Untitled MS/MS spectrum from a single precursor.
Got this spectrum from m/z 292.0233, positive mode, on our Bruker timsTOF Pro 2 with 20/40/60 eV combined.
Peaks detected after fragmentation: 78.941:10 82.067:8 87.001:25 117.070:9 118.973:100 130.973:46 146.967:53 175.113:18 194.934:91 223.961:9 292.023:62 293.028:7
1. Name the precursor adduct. [M+H-H2O]+
2. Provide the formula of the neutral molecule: C11H16ClNO3S2
3. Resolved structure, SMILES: Cc1cc(S(=O)(=O)N2CCCC(C)(O)C2)sc1Cl
